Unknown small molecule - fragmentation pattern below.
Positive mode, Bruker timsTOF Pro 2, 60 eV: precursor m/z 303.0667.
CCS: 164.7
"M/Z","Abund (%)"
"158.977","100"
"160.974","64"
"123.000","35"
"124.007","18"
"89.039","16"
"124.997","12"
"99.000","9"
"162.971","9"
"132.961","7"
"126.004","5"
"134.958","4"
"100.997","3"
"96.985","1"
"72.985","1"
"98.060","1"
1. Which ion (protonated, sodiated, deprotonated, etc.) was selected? [M+H]+
2. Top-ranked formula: C13H16Cl2N2O2
3. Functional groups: amide; alcohol; tertiary amine; benzene ring; piperidine; aryl chloride
4. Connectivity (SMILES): NC(=O)C1(O)CCCN(Cc2ccc(Cl)cc2Cl)C1
